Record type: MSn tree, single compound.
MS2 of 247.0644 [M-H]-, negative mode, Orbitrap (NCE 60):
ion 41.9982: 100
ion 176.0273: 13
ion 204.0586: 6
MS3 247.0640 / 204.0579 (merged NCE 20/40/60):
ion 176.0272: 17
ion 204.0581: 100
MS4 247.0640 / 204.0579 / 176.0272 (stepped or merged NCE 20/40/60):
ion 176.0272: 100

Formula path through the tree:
C13H12ClN2O-, minus CHNO gives C12H11ClN-, minus C2H4 gives C10H7ClN-
Question: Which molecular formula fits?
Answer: C13H13ClN2O
Question: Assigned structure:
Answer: NC(=O)C1CCCc2c1[nH]c1ccc(Cl)cc21
